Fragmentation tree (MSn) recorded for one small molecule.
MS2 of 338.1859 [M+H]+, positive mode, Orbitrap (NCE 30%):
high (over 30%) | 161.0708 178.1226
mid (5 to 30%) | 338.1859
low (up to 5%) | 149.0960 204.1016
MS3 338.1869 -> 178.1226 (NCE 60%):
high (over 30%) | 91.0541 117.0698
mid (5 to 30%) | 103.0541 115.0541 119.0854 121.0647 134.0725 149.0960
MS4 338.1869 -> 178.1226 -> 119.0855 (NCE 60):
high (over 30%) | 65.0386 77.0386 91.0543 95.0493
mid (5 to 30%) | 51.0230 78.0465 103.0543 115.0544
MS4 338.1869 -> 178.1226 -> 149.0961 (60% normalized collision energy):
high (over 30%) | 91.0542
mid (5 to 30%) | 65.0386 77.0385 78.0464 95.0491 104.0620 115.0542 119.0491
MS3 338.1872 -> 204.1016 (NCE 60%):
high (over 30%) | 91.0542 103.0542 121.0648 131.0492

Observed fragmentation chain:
C20H24N3O2+ -(C9H8N2O)-> C11H16NO+ -(C2H5NO)-> C9H11+
C20H24N3O2+ -(C9H8N2O)-> C11H16NO+ -(CH3N)-> C10H13O+
C20H24N3O2+ -(C8H10N2)-> C12H14NO2+
Empirical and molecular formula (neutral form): C20H23N3O2
Tentative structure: COc1ccc2c(c1)CCN(C(=O)Nc1ccc3c(n1)CCC3)CC2
